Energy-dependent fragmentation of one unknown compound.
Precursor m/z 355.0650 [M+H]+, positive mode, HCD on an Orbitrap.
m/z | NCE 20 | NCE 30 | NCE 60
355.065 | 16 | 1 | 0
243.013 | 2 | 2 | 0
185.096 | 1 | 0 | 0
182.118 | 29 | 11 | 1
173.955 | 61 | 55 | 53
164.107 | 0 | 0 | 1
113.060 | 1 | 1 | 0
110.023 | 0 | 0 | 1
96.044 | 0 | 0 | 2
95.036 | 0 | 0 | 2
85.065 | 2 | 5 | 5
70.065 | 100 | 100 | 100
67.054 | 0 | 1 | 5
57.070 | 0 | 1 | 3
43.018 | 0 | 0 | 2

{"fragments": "182.118 C10H16NO2+, 173.955 C5H5BrNO+, 70.065 C4H8N+", "formula": "C15H19BrN2O3", "smiles": "O=C(C1CCOCC1)N1CCC(Oc2ccncc2Br)C1"}
